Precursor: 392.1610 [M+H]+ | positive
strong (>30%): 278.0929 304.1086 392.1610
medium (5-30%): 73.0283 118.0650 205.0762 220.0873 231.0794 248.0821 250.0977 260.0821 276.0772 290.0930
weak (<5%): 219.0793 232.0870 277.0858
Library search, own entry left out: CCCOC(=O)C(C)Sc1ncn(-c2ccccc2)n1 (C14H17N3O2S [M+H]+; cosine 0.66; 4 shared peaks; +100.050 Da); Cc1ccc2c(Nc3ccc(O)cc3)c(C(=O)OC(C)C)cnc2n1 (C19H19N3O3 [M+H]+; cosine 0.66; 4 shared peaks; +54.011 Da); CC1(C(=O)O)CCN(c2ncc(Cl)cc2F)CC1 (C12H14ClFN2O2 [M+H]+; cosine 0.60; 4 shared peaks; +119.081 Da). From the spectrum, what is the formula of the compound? C22H21N3O4. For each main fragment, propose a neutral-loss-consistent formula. 118.0650 C8H8N+. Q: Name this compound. Icotinib. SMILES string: C#Cc1cccc(Nc2ncnc3cc4c(cc23)OCCOCCOCCO4)c1. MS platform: Orbitrap ID-X. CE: NCE 20/45/60 merged.
